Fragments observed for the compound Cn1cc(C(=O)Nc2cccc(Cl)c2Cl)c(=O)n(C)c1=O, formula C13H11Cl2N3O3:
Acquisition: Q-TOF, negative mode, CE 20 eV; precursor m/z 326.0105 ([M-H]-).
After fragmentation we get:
82.0297,23 139.0523,8 185.9508,8 200.9985,4 211.9659,6 225.0005,9 225.9842,4 290.0339,54 326.0098,100
